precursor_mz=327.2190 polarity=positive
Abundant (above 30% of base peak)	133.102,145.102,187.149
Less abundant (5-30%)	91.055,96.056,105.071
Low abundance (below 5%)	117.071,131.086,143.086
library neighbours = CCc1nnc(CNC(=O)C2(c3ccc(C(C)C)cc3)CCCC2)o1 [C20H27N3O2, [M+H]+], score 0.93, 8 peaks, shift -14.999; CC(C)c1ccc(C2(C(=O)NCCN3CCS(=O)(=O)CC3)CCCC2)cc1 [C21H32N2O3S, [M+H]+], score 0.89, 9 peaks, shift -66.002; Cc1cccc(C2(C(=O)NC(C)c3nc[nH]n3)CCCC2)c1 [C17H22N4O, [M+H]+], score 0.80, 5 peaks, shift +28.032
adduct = [M+H]+
formula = C19H26N4O
precursor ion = C19H27N4O+
groups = amide; benzene ring
smiles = CC(C)c1ccc(C2(C(=O)NC(C)c3nc[nH]n3)CCCC2)cc1
instrument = Bruker timsTOF Pro 2
collision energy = 40 eV
ccs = 185.8
